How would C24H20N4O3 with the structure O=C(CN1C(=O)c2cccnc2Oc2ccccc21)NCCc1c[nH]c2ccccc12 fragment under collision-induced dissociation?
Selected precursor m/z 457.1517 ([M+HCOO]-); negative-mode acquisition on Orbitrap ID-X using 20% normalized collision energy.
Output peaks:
44.9976 : 13
165.0660 : 49
411.1455 : 100 C24H19N4O3-
